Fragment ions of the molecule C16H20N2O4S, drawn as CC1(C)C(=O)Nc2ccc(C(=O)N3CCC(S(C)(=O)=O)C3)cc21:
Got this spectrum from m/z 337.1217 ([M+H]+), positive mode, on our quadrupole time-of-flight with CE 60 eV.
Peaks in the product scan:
[160.076,1.00] C10H10NO+; [117.058,0.85] C8H7N+; [145.053,0.63] C9H7NO+; [188.071,0.44] C11H10NO2+; [132.081,0.31] C9H10N+; [173.047,0.30] C10H7NO2+; [115.055,0.21] C9H7+; [131.073,0.17] C9H9N+
